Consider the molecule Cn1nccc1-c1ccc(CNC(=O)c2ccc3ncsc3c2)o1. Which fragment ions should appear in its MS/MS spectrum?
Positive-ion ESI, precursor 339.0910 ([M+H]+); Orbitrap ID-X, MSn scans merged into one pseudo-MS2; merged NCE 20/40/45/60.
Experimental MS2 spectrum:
      M/Z    height annotation
=============================
  51.0229      0.11     C4H3+
  54.0338      0.05
  63.0228      0.04     C5H3+
  65.0385      0.07     C5H5+
  77.0385      0.04     C6H5+
  79.0177      0.06    C5H3O+
  79.0541      0.08
  90.0337      0.05
  92.0494      0.04
 104.0494      0.04
 106.0650      0.07
 109.0395      0.18
 118.0525      0.10   C7H6N2+
 133.0759      0.06   C8H9N2+
 134.0058      0.10   C7H4NS+
 147.0551      0.07  C8H7N2O+
 149.0708      0.05  C8H9N2O+
 161.0709      1.00  C9H9N2O+
 162.0007      0.27  C8H4NOS+
 339.0912      0.75 C17H15N4O2S+
